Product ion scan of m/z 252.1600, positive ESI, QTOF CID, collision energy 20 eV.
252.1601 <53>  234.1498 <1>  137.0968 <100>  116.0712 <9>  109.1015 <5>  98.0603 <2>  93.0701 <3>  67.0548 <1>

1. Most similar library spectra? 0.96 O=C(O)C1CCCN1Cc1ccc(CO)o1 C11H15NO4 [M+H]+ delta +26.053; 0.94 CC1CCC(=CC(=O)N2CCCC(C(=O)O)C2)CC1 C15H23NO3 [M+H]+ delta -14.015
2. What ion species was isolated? [M+H]+
3. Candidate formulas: C14H21NO3 (+2.3 ppm), C12H23F2NS (+3.2 ppm), C12H18FN5 (-7.6 ppm); 8 CHNOPSFCl formulas within 10 ppm
4. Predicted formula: C14H21NO3
5. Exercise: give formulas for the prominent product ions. 137.0968 C9H13O+; 116.0712 C5H10NO2+; 109.1015 C8H13+
6. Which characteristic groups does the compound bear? carboxylic acid; amide; pyrrolidine
7. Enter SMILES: CC1CCC(=CC(=O)N2CCC(C(=O)O)C2)CC1
